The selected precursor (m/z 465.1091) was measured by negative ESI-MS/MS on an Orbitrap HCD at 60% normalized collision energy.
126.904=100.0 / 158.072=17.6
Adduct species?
[M+Cl]-
What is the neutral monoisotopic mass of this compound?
430.1399
Formulas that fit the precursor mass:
C17H21F3N6O2S (-0.4 ppm), C12H27N6O7PS (-0.6 ppm), C26H22O6 (-4.5 ppm); 116 CHNOPSFCl formulas within 5 ppm
Formula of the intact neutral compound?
C17H21F3N6O2S
The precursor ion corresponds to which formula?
C17H21ClF3N6O2S-
